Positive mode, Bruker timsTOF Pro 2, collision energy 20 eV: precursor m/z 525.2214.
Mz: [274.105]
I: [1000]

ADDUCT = [2M+Na]+
FORMULA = C13H17NO4
